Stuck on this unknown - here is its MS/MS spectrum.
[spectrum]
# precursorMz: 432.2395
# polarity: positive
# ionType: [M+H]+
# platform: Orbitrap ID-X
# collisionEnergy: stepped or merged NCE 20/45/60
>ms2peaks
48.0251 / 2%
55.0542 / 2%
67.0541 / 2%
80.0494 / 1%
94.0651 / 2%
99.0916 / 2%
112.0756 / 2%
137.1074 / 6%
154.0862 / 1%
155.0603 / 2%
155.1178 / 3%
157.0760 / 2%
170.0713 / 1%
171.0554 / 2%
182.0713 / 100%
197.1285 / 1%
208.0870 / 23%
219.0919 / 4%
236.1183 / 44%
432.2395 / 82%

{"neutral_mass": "431.2321", "precursor_ion": "C25H30N5O2+", "fragments": "236.1183 C15H14N3+; 208.0870 C13H10N3+; 182.0713 C11H8N3+", "formula": "C25H29N5O2", "rdbe": "14", "groups": "amide; tertiary amine; aniline nitrogen; nitrile; benzene ring; pyridine; piperidine", "smiles": "CC(=O)N1CCN(CC#CCOC2CCN(c3nc4ccccc4cc3C#N)CC2)CC1"}
